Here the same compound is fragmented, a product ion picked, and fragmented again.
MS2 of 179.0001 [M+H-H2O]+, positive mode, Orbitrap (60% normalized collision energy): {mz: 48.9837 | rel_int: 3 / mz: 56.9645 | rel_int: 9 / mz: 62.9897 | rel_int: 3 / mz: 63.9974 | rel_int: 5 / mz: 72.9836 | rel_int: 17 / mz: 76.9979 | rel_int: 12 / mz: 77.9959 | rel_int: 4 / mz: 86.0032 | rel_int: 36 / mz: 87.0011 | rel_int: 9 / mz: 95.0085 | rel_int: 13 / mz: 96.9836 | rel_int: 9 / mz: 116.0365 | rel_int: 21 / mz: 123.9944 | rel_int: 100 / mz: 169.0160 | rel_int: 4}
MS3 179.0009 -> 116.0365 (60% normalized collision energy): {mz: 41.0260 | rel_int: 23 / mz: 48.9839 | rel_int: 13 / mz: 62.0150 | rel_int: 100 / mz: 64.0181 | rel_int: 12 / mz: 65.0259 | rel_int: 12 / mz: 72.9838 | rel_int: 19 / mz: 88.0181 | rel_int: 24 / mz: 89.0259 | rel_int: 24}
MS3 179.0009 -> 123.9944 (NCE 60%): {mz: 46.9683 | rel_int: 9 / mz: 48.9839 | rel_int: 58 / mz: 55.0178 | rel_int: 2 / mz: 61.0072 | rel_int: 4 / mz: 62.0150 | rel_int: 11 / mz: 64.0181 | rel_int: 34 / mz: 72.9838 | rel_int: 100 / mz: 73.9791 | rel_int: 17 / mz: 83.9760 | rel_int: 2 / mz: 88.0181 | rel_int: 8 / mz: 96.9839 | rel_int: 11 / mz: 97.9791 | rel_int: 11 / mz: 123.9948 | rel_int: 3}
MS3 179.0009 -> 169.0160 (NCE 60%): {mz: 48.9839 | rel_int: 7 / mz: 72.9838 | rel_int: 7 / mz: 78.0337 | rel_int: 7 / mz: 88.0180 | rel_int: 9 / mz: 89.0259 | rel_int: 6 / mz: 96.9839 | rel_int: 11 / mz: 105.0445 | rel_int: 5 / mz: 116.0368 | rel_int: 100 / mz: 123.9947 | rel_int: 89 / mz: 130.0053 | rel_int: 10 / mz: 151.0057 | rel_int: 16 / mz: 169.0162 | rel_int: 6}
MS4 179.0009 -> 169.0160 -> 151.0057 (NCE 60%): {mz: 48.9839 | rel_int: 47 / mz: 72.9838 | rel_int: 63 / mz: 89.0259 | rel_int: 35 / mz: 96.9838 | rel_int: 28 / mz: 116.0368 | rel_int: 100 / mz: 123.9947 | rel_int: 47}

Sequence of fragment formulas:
C8H4ClN2O+ -(CClO)-> C7H4N2+
C8H4ClN2O+ -(C2HNO)-> C6H3ClN+
1. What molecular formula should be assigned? C8H5ClN2O2
2. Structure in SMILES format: O=C(O)c1ncn2cc(Cl)ccc12
